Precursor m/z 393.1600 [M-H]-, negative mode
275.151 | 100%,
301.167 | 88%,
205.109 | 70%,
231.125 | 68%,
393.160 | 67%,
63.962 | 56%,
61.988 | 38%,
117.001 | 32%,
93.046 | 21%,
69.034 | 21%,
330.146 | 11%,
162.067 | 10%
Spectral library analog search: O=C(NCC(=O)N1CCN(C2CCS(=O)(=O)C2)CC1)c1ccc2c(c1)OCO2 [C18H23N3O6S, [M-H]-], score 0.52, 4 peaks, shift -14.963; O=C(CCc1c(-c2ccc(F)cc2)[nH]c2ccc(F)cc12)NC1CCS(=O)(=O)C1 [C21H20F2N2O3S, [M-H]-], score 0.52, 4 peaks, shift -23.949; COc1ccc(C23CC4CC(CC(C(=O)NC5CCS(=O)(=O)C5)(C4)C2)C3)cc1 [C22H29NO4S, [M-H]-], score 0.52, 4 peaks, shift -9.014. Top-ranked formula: C18H26N4O4S. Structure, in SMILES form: CC(C)C(=O)Nc1cc(C(=O)N2CCN(C3CCS(=O)(=O)C3)CC2)ccn1. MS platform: Orbitrap ID-X, MSn scans merged into one pseudo-MS2. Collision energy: stepped or merged NCE 20/40/45/60.
